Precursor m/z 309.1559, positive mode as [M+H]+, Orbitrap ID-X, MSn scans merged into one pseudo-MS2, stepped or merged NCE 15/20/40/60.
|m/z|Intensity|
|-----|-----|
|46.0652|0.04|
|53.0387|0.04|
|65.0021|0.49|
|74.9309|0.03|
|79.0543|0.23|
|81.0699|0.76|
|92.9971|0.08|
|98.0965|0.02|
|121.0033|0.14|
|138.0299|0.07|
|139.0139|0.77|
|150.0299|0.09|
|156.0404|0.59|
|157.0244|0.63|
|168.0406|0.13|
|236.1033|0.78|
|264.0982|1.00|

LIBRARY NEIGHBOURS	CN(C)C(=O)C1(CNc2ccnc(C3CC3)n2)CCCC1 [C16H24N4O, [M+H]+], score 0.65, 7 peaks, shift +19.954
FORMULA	C14H20N4O4
GROUPS	carboxylic acid, amide, pyrazole
SMILES	CN(C)C(=O)C1(CNC(=O)c2cc(C(=O)O)[nH]n2)CCCC1
